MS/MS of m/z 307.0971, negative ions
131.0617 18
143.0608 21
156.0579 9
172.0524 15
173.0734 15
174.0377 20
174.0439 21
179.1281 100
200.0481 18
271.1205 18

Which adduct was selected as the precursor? [M-H]-
Which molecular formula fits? C14H17ClN4O2
Fragment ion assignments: 271.1205 C14H15N4O2-, 200.0481 C9H11ClNO2-, 131.0617 C8H7N2-
Which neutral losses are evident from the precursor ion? ClH (hydrogen chloride) to 271.1205
Putative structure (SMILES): CCN1CCN(C(=O)c2ccc(Cl)o2)CC1c1ncc[nH]1
Which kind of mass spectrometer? Bruker timsTOF Pro 2
Collision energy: 40 eV
CCS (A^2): 181.6
